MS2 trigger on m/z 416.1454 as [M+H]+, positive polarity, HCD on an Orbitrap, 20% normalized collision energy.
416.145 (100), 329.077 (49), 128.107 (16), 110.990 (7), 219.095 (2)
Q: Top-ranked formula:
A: C21H25N3O2S2
Q: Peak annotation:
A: 329.077 C17H17N2OS2+; 128.107 C7H14NO+; 110.990 C5H3OS+
Q: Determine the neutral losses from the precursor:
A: C4H9NO (morpholine) to 329.077
Q: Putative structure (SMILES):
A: CCc1ccc2nc(N(CCCN3CCOCC3)C(=O)c3cccs3)sc2c1
